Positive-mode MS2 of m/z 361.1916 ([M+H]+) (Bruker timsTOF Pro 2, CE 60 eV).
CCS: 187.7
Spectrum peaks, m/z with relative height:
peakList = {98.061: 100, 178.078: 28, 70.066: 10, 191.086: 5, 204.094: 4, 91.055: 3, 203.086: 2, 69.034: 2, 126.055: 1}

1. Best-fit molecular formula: C23H24N2O2
2. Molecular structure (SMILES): O=C(CN1CCCC1=O)NCC1CC2c3ccccc3C1c1ccccc12
